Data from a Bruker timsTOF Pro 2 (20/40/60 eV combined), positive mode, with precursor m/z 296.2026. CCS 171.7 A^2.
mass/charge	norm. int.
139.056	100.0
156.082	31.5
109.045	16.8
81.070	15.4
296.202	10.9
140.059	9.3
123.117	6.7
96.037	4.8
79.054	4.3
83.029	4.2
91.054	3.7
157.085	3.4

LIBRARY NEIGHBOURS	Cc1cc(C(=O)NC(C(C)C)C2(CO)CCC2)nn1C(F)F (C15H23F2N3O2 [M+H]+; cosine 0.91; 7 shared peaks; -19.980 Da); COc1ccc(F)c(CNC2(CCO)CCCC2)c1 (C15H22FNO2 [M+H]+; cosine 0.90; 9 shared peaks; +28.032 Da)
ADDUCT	[M+H]+
CANDIDATE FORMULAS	C17H26FNO2 (+1.9 ppm), C14H27F2NO3 (-2.0 ppm), C12H27ClFN5 (+4.8 ppm), C9H25N7O4 (-5.0 ppm), C10H23F2N7O (+7.1 ppm); 10 CHNOPSFCl formulas within 10 ppm
FORMULA	C17H26FNO2
PRECURSOR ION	C17H27FNO2+
FRAGMENTS	156.082 C8H11FNO+, 139.056 C8H8FO+, 123.117 C9H15+, 109.045 C7H6F+, 81.070 C6H9+
DIAGNOSTIC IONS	109.045 = fluorobenzyl, 91.054 = benzyl/tropylium
SMILES	COc1ccc(F)c(CNC(C)(CO)C2CCCCC2)c1
